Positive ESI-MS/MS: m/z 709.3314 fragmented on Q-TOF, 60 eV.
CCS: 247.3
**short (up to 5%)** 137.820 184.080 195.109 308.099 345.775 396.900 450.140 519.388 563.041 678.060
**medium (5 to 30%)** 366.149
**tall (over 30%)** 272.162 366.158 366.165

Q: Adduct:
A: [2M+Na]+
Q: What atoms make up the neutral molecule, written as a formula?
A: C19H22FN3O2
Q: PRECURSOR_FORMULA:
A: C38H44F2N6NaO4+
